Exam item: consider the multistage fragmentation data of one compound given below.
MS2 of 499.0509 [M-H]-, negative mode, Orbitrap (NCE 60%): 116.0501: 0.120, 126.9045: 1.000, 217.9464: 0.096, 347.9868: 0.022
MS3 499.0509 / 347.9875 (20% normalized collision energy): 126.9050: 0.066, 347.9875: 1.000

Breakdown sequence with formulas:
C23H20IN2O3-, minus C8H9NO2 gives C15H11INO-
- Formula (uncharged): C23H21IN2O3
- Top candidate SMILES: O=C(O)c1cc(I)ccc1NC(=O)C(Cc1ccccc1)NCc1ccccc1
